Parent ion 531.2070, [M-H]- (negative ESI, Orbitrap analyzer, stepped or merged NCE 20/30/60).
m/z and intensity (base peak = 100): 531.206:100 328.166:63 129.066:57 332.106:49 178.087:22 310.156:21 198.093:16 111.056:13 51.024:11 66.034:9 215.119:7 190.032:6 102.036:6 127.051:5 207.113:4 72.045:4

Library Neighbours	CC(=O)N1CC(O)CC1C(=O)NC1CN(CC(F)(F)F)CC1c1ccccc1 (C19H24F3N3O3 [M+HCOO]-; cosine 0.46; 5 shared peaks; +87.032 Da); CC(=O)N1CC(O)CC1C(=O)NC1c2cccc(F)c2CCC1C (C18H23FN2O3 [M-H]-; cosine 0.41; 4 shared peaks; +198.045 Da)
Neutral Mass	532.2156
Candidate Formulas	C24H35F3N4O2S2 (-2.0 ppm), C26H33FN4O5S (-2.4 ppm), C21H37Cl2F3N6S (+2.5 ppm), C20H39F2N4O4PS2 (+4.6 ppm), C14H36F3N8O6PS (-4.8 ppm); 210 CHNOPSFCl formulas within 5 ppm
Formula	C26H33FN4O5S
Smiles	FC1(C(=O)NC(C(=O)N2CC(O)CC2C(=O)NCc2ccc(-c3scnc3C)cc2O)C(C)(C)C)CC1
